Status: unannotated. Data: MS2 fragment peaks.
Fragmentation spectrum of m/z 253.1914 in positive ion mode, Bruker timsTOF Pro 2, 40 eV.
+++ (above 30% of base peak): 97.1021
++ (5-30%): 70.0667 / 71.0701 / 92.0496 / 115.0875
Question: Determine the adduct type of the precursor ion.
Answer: [M+H]+
Question: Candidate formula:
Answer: C14H24N2O2
Question: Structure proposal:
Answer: CC1(CC(=O)N2CCCC2C(N)=O)CCCCC1
